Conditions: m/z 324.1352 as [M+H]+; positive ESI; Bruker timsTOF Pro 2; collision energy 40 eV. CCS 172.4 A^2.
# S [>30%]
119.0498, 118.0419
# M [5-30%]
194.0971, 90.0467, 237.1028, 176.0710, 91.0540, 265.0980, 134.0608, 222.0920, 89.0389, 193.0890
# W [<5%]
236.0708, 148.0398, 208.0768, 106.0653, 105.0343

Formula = C18H17N3O3
Smiles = CC(=O)NCc1ccc(C(=O)Nc2ccc3c(c2)C(=O)NC3)cc1
